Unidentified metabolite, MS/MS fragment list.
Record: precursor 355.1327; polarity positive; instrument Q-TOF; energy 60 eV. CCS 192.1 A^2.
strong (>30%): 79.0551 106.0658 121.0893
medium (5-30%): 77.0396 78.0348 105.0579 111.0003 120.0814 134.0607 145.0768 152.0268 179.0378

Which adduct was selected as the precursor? [M+H]+. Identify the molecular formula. C19H19ClN4O. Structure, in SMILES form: Cc1c(NC(=O)c2ccc(C(C)C)nc2)cnn1-c1cccc(Cl)c1.
